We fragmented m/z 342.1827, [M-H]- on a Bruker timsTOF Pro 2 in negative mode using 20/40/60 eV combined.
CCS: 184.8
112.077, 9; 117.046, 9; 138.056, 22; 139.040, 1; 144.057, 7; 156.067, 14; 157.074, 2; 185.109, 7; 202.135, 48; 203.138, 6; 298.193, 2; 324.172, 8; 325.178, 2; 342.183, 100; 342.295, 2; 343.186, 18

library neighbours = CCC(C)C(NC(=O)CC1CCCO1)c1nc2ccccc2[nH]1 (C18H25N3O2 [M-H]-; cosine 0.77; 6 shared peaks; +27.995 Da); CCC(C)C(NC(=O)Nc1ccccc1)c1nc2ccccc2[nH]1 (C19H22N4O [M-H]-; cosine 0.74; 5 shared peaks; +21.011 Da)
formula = C19H25N3O3
rdbe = 9
smiles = CCC(C)C(NC(=O)C1CCC(C(=O)O)C1)c1nc2ccccc2[nH]1
